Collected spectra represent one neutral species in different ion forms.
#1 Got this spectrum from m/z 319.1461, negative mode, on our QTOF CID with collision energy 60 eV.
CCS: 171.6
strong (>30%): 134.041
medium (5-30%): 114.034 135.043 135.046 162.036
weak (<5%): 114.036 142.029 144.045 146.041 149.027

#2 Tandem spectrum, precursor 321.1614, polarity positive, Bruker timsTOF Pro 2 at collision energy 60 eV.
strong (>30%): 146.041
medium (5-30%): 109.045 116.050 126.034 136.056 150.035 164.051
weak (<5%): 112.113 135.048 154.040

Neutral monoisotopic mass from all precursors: 320.1534 from 319.1461 as [M-H]-; 320.1541 from 321.1614 as [M+H]+.
- Empirical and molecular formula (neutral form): C17H21FN2O3
- Which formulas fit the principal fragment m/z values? from the [M+H]+ precursor, 164.051 C9H7FNO+; 146.041 C9H5FN+; 136.056 C8H7FN+; 126.034 C9H4N+; 109.045 C7H6F+
- What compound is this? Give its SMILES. CC(C)(O)CN(C(=O)CC1C(=O)Nc2c(F)cccc21)C1CC1
- Name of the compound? N-cyclopropyl-2-(7-fluoro-2-oxo-2,3-dihydro-1H-indol-3-yl)-N-(2-hydroxy-2-methylpropyl)acetamide
